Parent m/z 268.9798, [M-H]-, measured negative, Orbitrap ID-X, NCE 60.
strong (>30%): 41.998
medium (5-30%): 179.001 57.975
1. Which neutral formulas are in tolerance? C5H10ClF2O6P (-0.3 ppm), C10H7ClN2O3S (+1.8 ppm), C7H8ClFN2O4S (-2.4 ppm), C14H4FO3P (-4.2 ppm), C5H8Cl2N6OS (+5.0 ppm); 28 CHNOPSFCl formulas within 5 ppm
2. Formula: C10H7ClN2O3S
3. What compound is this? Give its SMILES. c1cc(-c2nnc(SCC(=O)O)o2)ccc1Cl
